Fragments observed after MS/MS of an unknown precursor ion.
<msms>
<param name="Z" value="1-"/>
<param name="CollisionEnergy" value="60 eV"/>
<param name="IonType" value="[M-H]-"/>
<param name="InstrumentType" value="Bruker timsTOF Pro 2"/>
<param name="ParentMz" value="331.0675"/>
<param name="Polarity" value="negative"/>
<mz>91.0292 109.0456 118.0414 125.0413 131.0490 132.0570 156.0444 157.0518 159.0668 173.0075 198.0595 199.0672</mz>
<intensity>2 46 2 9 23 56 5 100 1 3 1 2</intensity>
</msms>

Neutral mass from [M-H]-: 331.0675 + 1.0073 = 332.0748 Da.
Candidates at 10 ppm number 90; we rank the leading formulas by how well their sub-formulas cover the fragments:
C13H7F3N8 +0.6 ppm, 100%
C15H13FN4O2S +1.4 ppm, 100%
C10H8F4N8O -2.8 ppm, 100%
C12H11F3N4O4 +4.6 ppm, 100%
Explained-intensity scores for C15H13FN4O2S and C13H7F3N8 are indistinguishable; the molecular formula is C15H13FN4O2S (+1.4 ppm, RDBE 11).
Fragments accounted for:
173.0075 C7H6FO2S-, loss of C8H6N4
157.0518 C8H5N4-, loss of C7H7FO2S
109.0456 C7H6F-, loss of C8H6N4O2S
Proposed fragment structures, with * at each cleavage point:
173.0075 *S(=O)(=O)c1ccc(F)c(C)c1
157.0518 *Nc1cnccc1-n1cccn1
109.0456 *c1ccc(F)c(C)c1
All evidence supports C15H13FN4O2S with the connectivity Cc1cc(S(=O)(=O)Nc2cnccc2-n2cccn2)ccc1F.
